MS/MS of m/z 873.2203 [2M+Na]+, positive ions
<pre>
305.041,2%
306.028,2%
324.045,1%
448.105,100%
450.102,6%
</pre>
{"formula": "C20H19N5O4S", "precursor_ion": "C40H38N10NaO8S2+", "instrument": "Bruker timsTOF Pro 2", "collision_energy": "40 eV", "ccs": "280.6"}
